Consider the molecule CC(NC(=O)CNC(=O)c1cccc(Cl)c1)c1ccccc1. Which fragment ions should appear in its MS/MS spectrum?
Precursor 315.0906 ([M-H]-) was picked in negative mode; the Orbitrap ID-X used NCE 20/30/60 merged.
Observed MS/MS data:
# STRONG (over 30%)
315.0893 [C17H16ClN2O2-]
# MEDIUM (5 to 30%)
41.9982 [CNO-] 98.0118 [C3H2N2O2-] 111.0004 [C6H4Cl-] 168.0218 [C8H7ClNO-] 175.0872 [C10H11N2O-] 194.0007 [C9H5ClNO2-] 203.0820 [C11H11N2O2-]
# WEAK (up to 5%)
132.0451 [C8H6NO-] 150.0111 [C8H5ClN-]
